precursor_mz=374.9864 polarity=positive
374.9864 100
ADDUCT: [M+H]+
CANDIDATE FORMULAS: C16H8Cl2N4OS (-1.2 ppm), C11H4F6N2O4S (-1.3 ppm), C9H9F2N2O8PS (+1.6 ppm), C12H8F5O4PS (-2.6 ppm), C14H6F4N2O2S2 (-4.2 ppm); 85 CHNOPSFCl formulas within 5 ppm
FORMULA: C16H8Cl2N4OS
INSTRUMENT: Orbitrap ID-X
COLLISION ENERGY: 20% (normalized)
